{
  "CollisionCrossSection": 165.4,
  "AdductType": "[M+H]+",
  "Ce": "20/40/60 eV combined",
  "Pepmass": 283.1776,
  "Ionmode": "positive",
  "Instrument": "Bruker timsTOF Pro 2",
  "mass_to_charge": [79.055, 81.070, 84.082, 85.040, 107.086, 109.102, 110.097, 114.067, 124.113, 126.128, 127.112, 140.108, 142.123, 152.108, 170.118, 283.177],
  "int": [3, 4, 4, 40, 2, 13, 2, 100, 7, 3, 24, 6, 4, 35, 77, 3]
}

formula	C13H22N4O3
smiles	Cc1noc(CNC(=O)NCCCC2CCCCO2)n1
